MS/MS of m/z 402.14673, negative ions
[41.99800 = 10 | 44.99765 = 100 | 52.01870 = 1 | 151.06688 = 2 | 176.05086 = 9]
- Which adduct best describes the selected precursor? [M+HCOO]-
- Formula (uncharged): C19H20FN3O3
- Top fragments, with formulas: 41.99800 CNO-
- Any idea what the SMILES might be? c1cccc(CNC(=O)NC2CC(=O)N(c3cccc(F)c3)C2)c1OC
- Instrument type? Orbitrap ID-X
- Collision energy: 60% (normalized)
